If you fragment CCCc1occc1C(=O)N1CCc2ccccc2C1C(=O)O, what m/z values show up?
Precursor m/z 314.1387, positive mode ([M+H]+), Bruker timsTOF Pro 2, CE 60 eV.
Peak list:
mz,intensity,formula
77.039,29,C6H5+
79.054,64,C6H7+
80.026,55,C5H4O+
80.062,5,C6H8+
81.033,41,C5H5O+
81.070,69,C6H9+
91.054,84,C7H7+
93.034,4,C6H5O+
95.013,5,C5H3O2+
95.050,10,C6H7O+
105.070,10,C8H9+
107.049,5,C7H7O+
108.021,73,C6H4O2+
108.057,11,C7H8O+
109.029,100,C6H5O2+
109.065,38,C7H9O+
117.057,6,C8H7N+
119.050,20,C8H7O+
132.082,16,C9H10N+
137.061,93,C8H9O2+
Collision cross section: 170.5
